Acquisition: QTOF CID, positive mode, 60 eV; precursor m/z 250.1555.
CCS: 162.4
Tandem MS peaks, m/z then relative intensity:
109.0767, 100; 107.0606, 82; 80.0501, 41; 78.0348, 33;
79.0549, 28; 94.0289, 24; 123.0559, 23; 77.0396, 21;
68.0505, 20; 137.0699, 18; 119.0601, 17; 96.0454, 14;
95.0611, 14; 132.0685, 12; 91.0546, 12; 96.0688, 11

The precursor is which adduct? [M+H]+. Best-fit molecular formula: C13H19N3O2. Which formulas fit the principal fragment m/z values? 109.0767 C6H9N2+; 107.0606 C6H7N2+; 80.0501 C5H6N+; 79.0549 C6H7+; 78.0348 C5H4N+. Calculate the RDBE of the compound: 6. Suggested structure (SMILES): Cc1nc(O)c2c(n1)CN(CC(O)C1CCC1)C2.
